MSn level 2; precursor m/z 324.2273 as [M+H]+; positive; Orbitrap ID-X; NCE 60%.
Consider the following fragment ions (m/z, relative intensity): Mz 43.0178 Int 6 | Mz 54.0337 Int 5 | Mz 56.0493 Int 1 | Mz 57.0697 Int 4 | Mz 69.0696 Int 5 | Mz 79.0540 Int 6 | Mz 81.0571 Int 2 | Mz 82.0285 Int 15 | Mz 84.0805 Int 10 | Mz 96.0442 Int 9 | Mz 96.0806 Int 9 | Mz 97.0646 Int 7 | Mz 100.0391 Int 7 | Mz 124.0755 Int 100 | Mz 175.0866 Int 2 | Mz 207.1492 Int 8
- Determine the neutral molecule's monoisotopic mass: 323.2209
- Precursor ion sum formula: C17H30N3O3+
- Assign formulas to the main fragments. 207.1492 C12H19N2O+; 124.0755 C7H10NO+; 100.0391 C4H6NO2+; 97.0646 C6H9O+; 96.0806 C6H10N+; 96.0442 C5H6NO+; 84.0805 C5H10N+; 82.0285 C4H4NO+
- Identify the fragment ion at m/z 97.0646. C6H9O+
- Give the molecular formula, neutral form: C17H29N3O3
- Please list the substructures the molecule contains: tertiary amine, carbamate, piperidine
- What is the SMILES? C1CC(NC(=O)OC(C)(C)C)CCN1Cc1ncoc1C(C)C
